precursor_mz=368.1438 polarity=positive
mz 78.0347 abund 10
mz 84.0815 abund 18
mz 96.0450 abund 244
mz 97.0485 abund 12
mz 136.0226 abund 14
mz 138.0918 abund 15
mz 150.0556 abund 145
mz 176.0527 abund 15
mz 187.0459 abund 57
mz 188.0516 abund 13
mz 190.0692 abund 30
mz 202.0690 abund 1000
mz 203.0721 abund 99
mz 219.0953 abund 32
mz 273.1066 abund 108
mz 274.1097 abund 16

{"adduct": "[M+H]+", "neutral_mass": "367.1354", "candidate_formulas": "C13H21N9S2 (+1.1 ppm), C12H23ClFN7OS (+2.1 ppm), C18H15F2N7 (+2.2 ppm), C20H21N3O2S (+2.9 ppm), C25H21NS (-8.0 ppm); 84 CHNOPSFCl formulas within 10 ppm", "formula": "C20H21N3O2S", "fragments": "273.1066 C15H17N2OS+; 202.0690 C12H12NS+; 187.0459 C11H9NS+; 150.0556 C8H8NO2+; 96.0450 C5H6NO+", "smiles": "O=C(CCn1ccccc1=O)N1CCCC(c2nc3ccccc3s2)C1", "instrument": "Bruker timsTOF Pro 2", "collision_energy": "40 eV", "ccs": "178.0"}
